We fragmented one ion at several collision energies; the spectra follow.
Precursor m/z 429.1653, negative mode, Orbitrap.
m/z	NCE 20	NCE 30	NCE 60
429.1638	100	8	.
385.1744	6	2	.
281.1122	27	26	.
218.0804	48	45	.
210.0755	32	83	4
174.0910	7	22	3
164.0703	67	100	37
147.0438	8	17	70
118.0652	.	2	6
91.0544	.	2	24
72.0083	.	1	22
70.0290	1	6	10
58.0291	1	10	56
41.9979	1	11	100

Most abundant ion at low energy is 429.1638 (C22H25N2O7-); at high energy it is 41.9979 (CNO-).
ADDUCT: [M-H]-
FRAGMENTS: 281.1122 C13H17N2O5-; 218.0804 C12H12NO3-; 210.0755 C10H12NO4-; 174.0910 C11H12NO-; 164.0703 C9H10NO2-; 41.9979 CNO-
FORMULA: C22H26N2O7
SMILES: C(c1ccccc1)C(NC(=O)CCNC(=O)c1cc(OC)c(OC)c(OC)c1)C(=O)O
